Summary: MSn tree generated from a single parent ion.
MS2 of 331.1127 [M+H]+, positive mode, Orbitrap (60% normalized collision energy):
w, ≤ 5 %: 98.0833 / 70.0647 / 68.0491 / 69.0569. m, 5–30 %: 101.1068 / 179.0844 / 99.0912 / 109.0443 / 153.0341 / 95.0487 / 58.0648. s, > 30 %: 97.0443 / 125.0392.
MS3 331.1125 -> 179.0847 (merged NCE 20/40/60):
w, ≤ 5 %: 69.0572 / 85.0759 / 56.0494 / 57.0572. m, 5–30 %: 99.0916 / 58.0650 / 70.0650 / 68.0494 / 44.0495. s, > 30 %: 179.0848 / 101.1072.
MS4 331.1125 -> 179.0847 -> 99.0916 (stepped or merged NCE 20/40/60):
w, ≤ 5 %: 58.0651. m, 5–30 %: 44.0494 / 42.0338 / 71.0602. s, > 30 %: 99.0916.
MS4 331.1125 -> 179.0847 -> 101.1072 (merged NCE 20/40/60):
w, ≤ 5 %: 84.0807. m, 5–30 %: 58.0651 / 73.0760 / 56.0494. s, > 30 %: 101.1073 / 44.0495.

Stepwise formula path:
C14H20FN2O4S+ -(C8H5FO2)-> C6H15N2O2S+ -(CH4O2S)-> C5H11N2+
C14H20FN2O4S+ -(C8H5FO2)-> C6H15N2O2S+ -(CH2O2S)-> C5H13N2+
Molecular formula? C14H19FN2O4S
Which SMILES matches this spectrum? CS(=O)(=O)N1CCCN(C(C(=O)O)c2ccc(F)cc2)CC1
